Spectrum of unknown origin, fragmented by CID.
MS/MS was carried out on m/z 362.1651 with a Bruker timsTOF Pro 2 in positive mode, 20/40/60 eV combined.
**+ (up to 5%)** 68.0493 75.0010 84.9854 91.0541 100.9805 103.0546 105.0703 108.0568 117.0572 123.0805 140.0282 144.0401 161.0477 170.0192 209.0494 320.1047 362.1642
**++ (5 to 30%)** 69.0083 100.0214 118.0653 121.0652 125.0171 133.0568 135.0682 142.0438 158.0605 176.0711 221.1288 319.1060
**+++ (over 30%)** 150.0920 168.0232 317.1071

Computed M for [M+H]+: 362.1651 - 1.0073 = 361.1578
Searched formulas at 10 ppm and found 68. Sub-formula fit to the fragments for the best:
C14H24FN5O3S -1.6 ppm, 94%
C17H23N5O2S +1.6 ppm, 97%
C12H24ClN9S +4.0 ppm, 93%
The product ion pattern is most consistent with C17H23N5O2S (mass error +1.6 ppm, RDBE 9).
Fragment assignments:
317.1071 C15H17N4O2S+, loss of dimethylamine or ethylamine (C2H7N)
221.1288 C12H17N2O2+, loss of C5H7N3S
176.0711 C10H10NO2+, loss of C7H14N4S
168.0232 C6H6N3OS+, loss of C11H18N2O
158.0605 C10H8NO+, loss of C7H16N4OS
150.0920 C9H12NO+, loss of C8H12N4OS
142.0438 C5H8N3S+, loss of C12H16N2O2
125.0171 C5H5N2S+, loss of C12H19N3O2
118.0653 C8H8N+, loss of C9H16N4O2S
Substructures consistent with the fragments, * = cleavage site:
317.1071 *C(CNC(=O)Nc1nnc(C2CC2)s1)c1ccc(OC)cc1
221.1288 *C(=O)NCC(c1ccc(OC)cc1)N(C)C
176.0711 *C(=O)NCC(*)c1ccc(OC)cc1
168.0232 *C(=O)Nc1nnc(C2CC2)s1
Identification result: 3-(5-cyclopropyl-1,3,4-thiadiazol-2-yl)-1-[2-(dimethylamino)-2-(4-methoxyphenyl)ethyl]urea (C17H23N5O2S) with SMILES COc1ccc(C(CNC(=O)Nc2nnc(C3CC3)s2)N(C)C)cc1.
